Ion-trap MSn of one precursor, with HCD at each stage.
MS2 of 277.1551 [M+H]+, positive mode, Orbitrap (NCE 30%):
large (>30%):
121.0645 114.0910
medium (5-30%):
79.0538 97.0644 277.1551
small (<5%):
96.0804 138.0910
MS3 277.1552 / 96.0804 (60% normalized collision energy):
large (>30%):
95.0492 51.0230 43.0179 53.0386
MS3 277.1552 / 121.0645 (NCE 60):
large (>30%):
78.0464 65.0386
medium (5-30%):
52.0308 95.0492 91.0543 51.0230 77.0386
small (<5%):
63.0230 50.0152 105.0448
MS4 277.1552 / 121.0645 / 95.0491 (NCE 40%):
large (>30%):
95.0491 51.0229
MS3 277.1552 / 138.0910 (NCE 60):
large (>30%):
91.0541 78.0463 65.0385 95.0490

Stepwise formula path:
C15H21N2O3+, minus C9H11NO3 gives C6H10N+
C15H21N2O3+, minus C7H12N2O2 gives C8H9O+, minus C2H2 gives C6H7O+
C15H21N2O3+, minus C7H9NO2 gives C8H12NO+
Formula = C15H20N2O3
Smiles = COc1cccc(CNC(=O)NC2CC3CCC2O3)c1
Name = 1-[(3-methoxyphenyl)methyl]-3-{7-oxabicyclo[2.2.1]heptan-2-yl}urea
